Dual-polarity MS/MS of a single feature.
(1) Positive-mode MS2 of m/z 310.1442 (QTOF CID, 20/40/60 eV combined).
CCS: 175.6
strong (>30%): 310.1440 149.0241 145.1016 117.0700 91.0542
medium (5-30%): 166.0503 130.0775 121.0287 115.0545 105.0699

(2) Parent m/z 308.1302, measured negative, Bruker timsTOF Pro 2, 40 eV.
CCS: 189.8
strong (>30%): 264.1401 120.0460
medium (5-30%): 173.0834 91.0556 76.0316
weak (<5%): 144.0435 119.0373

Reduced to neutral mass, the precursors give 309.1369 from 310.1442 as [M+H]+; 309.1375 from 308.1302 as [M-H]-.
formula	C19H19NO3
fragments	from the [M-H]- precursor, 264.1401 C18H18NO-, 173.0834 C11H11NO-, 120.0460 C7H6NO-, 91.0556 C7H7-, 76.0316 C6H4-
smiles	O=C(O)c1ccc(C(=O)NC(Cc2ccccc2)C2CC2)cc1
